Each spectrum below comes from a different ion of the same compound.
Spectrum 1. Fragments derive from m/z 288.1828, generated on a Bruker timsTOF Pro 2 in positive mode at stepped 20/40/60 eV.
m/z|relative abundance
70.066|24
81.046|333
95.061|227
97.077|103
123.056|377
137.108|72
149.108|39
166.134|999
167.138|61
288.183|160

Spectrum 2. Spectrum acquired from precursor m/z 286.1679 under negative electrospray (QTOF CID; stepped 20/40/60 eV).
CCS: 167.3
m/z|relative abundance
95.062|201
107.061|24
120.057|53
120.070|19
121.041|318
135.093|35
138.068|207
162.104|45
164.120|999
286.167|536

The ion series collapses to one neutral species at 287.1755 from 288.1828 as [M+H]+, 287.1752 from 286.1679 as [M-H]-.
Elemental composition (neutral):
C15H21N5O
Main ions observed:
from the [M-H]- precursor, 164.120 C9H14N3-; 138.068 C6H8N3O-; 121.041 C6H5N2O-; 120.057 C6H6N3-; 95.062 C5H7N2-
What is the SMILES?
Cc1cc(C2CCCN(C(=O)CCc3c[nH]cn3)C2)[nH]n1
Which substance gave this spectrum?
3-(1H-imidazol-4-yl)-1-[3-(3-methyl-1H-pyrazol-5-yl)piperidin-1-yl]propan-1-one
